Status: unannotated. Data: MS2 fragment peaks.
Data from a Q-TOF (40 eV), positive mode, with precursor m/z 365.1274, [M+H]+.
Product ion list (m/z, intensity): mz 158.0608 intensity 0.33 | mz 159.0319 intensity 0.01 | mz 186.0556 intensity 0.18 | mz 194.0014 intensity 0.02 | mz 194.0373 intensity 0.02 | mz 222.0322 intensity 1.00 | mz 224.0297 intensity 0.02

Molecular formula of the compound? C18H21ClN2O4. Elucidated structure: COC(=O)C1CCN(C(=O)c2ccc(Cl)c(N3CCCC3=O)c2)CC1.
